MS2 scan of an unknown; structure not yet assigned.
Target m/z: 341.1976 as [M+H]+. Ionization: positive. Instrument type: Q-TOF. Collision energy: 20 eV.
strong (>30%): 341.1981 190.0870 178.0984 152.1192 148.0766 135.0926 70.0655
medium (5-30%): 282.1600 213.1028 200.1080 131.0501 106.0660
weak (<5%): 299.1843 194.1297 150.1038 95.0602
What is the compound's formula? C19H24N4O2. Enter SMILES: C1(c2cnn(C)c2)CCCN1C(=O)CC(NC(C)=O)c1ccccc1.
